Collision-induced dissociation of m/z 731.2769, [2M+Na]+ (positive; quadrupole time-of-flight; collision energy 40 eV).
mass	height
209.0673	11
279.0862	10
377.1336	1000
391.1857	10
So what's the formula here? C17H18N6O3
What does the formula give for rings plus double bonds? 12
Structure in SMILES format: CN(C(=O)c1nnc2ccccc2n1)C1COCC1Oc1cnn(C)c1
